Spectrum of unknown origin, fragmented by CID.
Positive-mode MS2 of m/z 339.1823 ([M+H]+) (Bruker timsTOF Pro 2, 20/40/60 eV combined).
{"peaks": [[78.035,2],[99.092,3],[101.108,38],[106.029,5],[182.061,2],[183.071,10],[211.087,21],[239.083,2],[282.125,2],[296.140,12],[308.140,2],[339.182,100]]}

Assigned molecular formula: C19H22N4O2
Putative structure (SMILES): CN1CCN(C(=O)Cc2cccc(NC(=O)c3ccncc3)c2)CC1
Title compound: N-{3-[2-(4-methylpiperazin-1-yl)-2-oxoethyl]phenyl}pyridine-4-carboxamide
